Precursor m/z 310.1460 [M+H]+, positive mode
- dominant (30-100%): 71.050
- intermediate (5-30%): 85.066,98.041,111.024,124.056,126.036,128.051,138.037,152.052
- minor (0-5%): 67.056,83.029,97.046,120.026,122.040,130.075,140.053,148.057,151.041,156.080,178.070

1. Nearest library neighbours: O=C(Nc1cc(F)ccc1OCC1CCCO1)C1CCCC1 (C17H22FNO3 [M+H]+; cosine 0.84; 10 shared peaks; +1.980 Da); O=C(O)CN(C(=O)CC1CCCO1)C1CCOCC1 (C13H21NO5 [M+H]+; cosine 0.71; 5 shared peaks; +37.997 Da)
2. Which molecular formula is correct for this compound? C16H20FNO4
3. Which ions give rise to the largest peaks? 138.037 C7H5FNO+; 128.051 C6H7FNO+; 126.036 C6H5FNO+; 124.056 C7H7FN+; 111.024 C6H4FO+; 98.041 C5H5FN+; 85.066 C5H9O+; 71.050 C4H7O+
4. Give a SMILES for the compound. O=C(Nc1cc(F)ccc1OCC1CCCO1)C1CCCO1
5. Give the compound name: N-{5-fluoro-2-[(oxolan-2-yl)methoxy]phenyl}oxolane-2-carboxamide
6. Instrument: Bruker timsTOF Pro 2
7. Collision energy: 60 eV
